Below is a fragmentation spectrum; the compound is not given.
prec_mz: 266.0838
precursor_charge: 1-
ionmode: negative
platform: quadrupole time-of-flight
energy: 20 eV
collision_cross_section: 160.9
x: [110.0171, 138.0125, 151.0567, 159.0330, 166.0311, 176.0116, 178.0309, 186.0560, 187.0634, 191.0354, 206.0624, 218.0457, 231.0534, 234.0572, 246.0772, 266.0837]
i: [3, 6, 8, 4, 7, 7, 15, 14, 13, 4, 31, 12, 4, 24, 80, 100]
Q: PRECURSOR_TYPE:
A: [M-H]-
Q: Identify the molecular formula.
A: C13H14FNO4
Q: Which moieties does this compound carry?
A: ester; amide; phenol; methoxy; benzene ring; aryl fluoride
Q: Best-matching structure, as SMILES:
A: COC(=O)CN(C(=O)c1ccc(O)cc1F)C1CC1
